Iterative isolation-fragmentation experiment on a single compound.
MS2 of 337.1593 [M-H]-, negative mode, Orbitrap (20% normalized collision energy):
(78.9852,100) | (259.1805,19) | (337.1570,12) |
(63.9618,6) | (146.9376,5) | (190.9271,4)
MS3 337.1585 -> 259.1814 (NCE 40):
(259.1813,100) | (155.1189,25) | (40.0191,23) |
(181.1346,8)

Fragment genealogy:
C17H25N2O3S- -(CH2O2S)-> C16H23N2O-
1. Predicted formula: C17H26N2O3S
2. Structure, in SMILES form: C1CCCC(N(CC(=O)NC(C)c2ccccc2)S(C)(=O)=O)C1
